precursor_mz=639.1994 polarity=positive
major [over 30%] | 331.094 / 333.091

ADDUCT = [2M+Na]+
NEUTRAL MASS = 308.1040
FORMULA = C14H17ClN4O2
INSTRUMENT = Bruker timsTOF Pro 2
COLLISION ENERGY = stepped 20/40/60 eV
CCS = 248.0
